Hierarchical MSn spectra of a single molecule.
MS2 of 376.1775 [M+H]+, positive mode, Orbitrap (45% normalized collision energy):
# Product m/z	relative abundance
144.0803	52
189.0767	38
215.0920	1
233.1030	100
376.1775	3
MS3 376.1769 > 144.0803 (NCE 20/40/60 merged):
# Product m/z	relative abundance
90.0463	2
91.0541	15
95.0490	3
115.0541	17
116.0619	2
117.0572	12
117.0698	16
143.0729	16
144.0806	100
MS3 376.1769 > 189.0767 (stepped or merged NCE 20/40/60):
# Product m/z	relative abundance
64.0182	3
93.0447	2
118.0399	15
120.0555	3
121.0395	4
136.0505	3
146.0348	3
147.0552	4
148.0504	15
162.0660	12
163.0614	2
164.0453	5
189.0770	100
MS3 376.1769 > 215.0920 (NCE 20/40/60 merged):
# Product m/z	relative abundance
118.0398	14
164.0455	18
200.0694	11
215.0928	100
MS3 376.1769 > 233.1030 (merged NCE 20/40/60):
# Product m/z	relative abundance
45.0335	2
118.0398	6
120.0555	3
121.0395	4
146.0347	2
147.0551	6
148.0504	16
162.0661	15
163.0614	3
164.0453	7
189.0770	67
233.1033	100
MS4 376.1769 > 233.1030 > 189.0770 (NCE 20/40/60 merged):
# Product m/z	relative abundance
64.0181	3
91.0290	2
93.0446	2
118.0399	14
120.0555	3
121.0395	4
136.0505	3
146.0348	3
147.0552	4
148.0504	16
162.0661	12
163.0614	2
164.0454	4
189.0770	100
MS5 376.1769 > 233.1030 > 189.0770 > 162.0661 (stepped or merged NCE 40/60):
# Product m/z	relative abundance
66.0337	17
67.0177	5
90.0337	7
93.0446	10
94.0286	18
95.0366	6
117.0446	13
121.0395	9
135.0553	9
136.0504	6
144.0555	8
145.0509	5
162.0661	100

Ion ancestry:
C21H22N5O2+ -(C11H12N4O2)-> C10H10N+
C21H22N5O2+ -(C12H13NO)-> C9H9N4O+
C21H22N5O2+ -(C10H11NO)-> C11H11N4O+
C21H22N5O2+ -(C10H9N)-> C11H13N4O2+ -(C2H4O)-> C9H9N4O+ -(CHN)-> C8H8N3O+
Formula: C21H21N5O2
Smiles: n1c(N2CCOCC2)ncc2c(=O)n(CCc3c[nH]c4ccccc34)ccc12
